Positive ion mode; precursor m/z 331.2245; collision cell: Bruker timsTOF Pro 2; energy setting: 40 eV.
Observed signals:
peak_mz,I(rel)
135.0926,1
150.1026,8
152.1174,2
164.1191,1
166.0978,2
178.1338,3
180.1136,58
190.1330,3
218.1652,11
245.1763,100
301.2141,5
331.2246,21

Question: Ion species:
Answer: [M+H]+
Question: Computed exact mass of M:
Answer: 330.2168
Question: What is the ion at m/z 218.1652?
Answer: C13H20N3+
Question: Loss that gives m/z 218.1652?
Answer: C4H7N3O
Question: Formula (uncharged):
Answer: C17H26N6O
Question: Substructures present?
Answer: alcohol, aniline nitrogen, piperidine, pyrimidine
Question: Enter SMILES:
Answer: CCc1cc(N2CCCC(c3nnc(CO)n3C)C2)nc(CC)n1
